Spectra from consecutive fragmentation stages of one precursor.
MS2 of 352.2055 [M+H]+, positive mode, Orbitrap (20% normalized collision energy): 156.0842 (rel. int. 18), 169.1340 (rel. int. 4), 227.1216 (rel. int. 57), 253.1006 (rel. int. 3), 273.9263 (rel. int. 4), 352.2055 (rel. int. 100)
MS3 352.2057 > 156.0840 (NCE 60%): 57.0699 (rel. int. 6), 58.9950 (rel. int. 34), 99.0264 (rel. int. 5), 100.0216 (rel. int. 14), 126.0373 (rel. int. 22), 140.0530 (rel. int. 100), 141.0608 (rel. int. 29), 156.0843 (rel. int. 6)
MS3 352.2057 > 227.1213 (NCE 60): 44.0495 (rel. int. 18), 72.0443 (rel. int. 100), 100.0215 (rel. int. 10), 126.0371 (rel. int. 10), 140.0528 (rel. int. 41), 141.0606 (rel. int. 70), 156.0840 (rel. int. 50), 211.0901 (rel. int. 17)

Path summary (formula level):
C18H30N3O2S+ -(C10H16N2O2)-> C8H14NS+
C18H30N3O2S+ -(C7H11NO)-> C11H19N2OS+
{"formula": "C18H29N3O2S", "smiles": "CC(C)(C)c1csc(C2CN(C(=O)NC3CCCCC3)CCO2)n1"}
